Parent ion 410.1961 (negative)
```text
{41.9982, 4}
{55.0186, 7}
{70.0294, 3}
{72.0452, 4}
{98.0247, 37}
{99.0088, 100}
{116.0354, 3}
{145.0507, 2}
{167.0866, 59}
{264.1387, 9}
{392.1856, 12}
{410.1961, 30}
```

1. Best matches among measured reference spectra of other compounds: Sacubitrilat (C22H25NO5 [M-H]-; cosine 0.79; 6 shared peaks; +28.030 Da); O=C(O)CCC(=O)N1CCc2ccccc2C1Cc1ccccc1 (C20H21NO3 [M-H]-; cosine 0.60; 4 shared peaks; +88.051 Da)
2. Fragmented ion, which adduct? [M-H]-
3. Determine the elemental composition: C24H29NO5
4. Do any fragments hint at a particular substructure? 41.9982 = cyanate
5. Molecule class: Biphenyls and derivatives
6. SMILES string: CCOC(=O)C(C)CC(Cc1ccc(-c2ccccc2)cc1)NC(=O)CCC(=O)O
7. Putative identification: Sacubitril
8. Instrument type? Orbitrap ID-X
9. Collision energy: NCE 20/30/60 merged
